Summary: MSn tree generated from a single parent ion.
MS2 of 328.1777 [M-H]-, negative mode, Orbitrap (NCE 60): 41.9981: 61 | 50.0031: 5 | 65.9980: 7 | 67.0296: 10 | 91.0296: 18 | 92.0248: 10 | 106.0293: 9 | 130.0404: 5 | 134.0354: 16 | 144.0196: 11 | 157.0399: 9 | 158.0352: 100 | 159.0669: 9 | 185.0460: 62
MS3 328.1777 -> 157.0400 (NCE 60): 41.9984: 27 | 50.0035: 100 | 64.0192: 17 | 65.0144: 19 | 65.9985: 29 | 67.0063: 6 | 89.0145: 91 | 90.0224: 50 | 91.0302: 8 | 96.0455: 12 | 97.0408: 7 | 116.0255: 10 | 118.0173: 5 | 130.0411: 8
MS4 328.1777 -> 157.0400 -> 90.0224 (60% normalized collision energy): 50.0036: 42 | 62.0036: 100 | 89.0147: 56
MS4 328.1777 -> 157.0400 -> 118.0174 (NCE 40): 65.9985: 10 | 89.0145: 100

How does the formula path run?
C17H22N5O2- -(C8H17N3O)-> C9H5N2O- -(C4H3O)-> C5H2N2-
C17H22N5O2- -(C8H17N3O)-> C9H5N2O- -(C3H3)-> C6H2N2O-
Elemental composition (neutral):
C17H23N5O2
Propose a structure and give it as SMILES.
COCC1(C)CCN(C(=O)Nc2ccc(-n3cccn3)nc2)CC1
